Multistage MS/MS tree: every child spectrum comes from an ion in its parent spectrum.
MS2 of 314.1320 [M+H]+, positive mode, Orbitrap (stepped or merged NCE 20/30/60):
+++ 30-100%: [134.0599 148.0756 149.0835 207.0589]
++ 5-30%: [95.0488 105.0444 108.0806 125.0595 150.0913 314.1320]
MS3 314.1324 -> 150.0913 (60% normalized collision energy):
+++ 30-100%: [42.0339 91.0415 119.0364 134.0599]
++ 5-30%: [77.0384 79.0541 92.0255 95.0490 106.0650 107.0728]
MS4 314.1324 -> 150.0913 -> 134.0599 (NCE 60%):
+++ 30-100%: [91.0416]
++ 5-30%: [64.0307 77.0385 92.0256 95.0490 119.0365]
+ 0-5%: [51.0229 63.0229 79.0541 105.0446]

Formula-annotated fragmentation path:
C17H20N3OS+ -(C8H8N2S)-> C9H12NO+ -(CH4)-> C8H8NO+
{"formula": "C17H19N3OS", "smiles": "COc1ccc(C(C)=NNC(=S)Nc2cccc(C)c2)cc1"}
